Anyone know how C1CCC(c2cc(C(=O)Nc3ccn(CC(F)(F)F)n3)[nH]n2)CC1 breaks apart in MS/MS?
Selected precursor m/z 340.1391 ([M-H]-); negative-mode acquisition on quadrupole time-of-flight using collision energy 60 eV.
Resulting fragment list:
FAINT (≤ 5 %): 68.995 [CF3-] 81.046 [C4H5N2-] 92.025 [C4H2N3-] 93.046 [C5H5N2-] 124.032 127.010 [C5HF2N2-] 144.039 147.031 217.111
MODERATE (5–30 %): 81.033 94.041 [C4H4N3-] 108.020 [C4H2N3O-] 147.092 [C9H11N2-] 150.011 [C6HFN3O-] 170.018 [C6H2F2N3O-] 174.103 [C10H12N3-] 256.119 [C13H14N5O-]
INTENSE (> 30 %): 149.108 [C9H13N2-]
